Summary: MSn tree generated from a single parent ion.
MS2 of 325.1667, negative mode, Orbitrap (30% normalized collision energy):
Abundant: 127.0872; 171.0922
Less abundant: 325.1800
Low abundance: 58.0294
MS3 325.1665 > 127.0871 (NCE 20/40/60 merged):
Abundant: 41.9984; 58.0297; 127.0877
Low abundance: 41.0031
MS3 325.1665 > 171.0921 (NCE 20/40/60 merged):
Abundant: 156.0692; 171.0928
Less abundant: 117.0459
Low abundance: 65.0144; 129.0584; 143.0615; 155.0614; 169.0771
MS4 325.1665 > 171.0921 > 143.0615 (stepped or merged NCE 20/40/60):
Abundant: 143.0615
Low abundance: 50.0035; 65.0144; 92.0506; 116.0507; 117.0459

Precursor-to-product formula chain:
C18H21N4O2- -(C12H10N2O)-> C6H11N2O-
C18H21N4O2- -(C7H10N2O2)-> C11H11N2- -(C2H4)-> C9H7N2-
Q: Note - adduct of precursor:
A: [M-H]-
Q: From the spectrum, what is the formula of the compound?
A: C18H22N4O2
Q: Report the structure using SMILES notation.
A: CCc1cc(NC(=O)N2CCCC(C(N)=O)C2)c2ccccc2n1
